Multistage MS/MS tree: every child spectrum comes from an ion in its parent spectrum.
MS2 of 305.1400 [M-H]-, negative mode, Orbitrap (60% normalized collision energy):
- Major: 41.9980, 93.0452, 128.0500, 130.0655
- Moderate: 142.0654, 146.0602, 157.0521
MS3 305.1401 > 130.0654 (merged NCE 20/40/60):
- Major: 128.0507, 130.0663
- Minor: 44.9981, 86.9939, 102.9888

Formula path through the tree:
C18H17N4O- -(C9H9N3O)-> C9H8N-
formula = C18H18N4O
smiles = O=C(Cc1c[nH]c2ccccc12)NC1CN(c2ccccn2)C1
name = 2-(1H-indol-3-yl)-N-[1-(pyridin-2-yl)azetidin-3-yl]acetamide
